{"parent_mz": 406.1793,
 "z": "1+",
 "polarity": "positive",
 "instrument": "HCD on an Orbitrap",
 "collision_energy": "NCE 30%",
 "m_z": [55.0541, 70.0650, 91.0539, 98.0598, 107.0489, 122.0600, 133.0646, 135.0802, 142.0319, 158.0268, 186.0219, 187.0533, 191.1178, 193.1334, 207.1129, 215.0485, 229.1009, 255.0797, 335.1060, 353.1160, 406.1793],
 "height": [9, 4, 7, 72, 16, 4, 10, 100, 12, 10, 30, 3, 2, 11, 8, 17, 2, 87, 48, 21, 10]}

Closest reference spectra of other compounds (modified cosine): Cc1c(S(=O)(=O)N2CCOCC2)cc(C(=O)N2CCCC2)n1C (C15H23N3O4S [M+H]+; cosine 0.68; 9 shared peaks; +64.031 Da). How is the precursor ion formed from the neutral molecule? [M+H]+. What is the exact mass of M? 405.1722. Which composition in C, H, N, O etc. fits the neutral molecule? C20H27N3O4S. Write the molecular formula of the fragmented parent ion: C20H28N3O4S+. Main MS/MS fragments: 335.1060 C16H19N2O4S+, 255.0797 C11H15N2O3S+, 215.0485 C8H11N2O3S+, 186.0219 C7H8NO3S+, 142.0319 C6H8NOS+, 135.0802 C9H11O+, 107.0489 C7H7O+, 98.0598 C5H8NO+. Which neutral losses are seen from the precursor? C4H9N (pyrrolidine) to 335.1060. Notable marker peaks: 107.0489 = hydroxybenzyl. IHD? 9. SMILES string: CCOc1ccc(CNS(=O)(=O)c2cc(C(=O)N3CCCC3)n(C)c2C)cc1. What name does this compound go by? N-[(4-ETHOXYPHENYL)METHYL]-1,2-DIMETHYL-5-(PYRROLIDINE-1-CARBONYL)-1H-PYRROLE-3-SULFONAMIDE.
